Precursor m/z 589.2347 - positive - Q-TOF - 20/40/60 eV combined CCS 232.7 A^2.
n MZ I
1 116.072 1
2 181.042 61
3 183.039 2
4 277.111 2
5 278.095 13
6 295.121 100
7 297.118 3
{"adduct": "[2M+H]+", "formula": "C15H19ClN2O2", "smiles": "CC(C)c1ccc(C(=O)NC2CCC(=O)NC2)cc1Cl"}
